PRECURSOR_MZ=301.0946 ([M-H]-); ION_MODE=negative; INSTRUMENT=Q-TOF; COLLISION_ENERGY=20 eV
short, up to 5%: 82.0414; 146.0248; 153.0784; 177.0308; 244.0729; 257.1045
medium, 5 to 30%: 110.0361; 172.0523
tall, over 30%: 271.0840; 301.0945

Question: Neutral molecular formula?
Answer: C14H14N4O4
Question: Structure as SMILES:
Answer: O=C(c1cccc2c1OCO2)N1CCOCC1c1nc[nH]n1
